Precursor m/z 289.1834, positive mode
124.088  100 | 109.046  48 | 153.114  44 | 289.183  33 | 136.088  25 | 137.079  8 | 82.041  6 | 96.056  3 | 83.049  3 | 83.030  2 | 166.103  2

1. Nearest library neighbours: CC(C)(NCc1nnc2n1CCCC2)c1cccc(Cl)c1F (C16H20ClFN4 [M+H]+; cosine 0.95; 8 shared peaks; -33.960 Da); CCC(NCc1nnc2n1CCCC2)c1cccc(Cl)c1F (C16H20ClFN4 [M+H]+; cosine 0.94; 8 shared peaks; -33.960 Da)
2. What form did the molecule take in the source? [M+H]+
3. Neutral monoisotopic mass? 288.1750
4. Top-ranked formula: C16H21FN4
5. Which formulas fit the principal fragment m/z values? 153.114 C7H13N4+, 136.088 C7H10N3+, 124.088 C6H10N3+, 109.046 C7H6F+, 82.041 C3H4N3+
6. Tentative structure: CCC(NCc1nnc2n1CCCC2)c1ccccc1F
7. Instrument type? Bruker timsTOF Pro 2
8. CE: stepped 20/40/60 eV
9. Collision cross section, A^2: 163.8
